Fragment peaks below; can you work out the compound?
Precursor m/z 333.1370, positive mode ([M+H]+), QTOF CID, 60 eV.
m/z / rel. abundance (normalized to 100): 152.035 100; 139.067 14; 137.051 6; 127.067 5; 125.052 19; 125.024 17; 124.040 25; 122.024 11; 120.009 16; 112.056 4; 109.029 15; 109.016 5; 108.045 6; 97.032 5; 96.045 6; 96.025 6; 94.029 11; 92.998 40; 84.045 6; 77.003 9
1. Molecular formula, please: C16H17FN4O3
2. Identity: 5-[4-(5-fluoropyridin-3-yl)piperazine-1-carbonyl]-4-methoxy-1,2-dihydropyridin-2-one
3. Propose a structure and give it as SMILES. c1(F)cncc(N2CCN(C(=O)c3c[nH]c(=O)cc3OC)CC2)c1
